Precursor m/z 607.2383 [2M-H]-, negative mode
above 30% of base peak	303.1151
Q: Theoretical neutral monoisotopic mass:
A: 304.1223
Q: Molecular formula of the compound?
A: C16H17FN2O3
Q: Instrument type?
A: Bruker timsTOF Pro 2
Q: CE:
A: 20 eV
Q: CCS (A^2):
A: 232.2
